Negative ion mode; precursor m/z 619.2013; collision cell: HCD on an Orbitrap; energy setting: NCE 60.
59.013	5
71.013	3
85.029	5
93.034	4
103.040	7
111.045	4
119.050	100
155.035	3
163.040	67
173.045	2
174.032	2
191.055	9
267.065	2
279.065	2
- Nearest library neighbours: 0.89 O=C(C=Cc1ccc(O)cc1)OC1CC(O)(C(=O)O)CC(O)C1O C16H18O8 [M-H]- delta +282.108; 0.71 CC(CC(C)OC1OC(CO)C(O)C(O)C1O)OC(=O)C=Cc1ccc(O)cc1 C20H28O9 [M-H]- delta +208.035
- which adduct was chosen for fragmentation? [M-H]-
- What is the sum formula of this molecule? C30H36O14
